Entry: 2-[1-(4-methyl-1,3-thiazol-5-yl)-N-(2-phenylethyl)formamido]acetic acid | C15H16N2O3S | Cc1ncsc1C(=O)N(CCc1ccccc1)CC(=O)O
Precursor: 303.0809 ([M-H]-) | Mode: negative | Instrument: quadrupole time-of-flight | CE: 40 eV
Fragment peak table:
W (≤ 5 %): 112.021 155.029 158.062 160.077 167.030
M (5–30 %): 91.054
S (> 30 %): 70.995 98.006
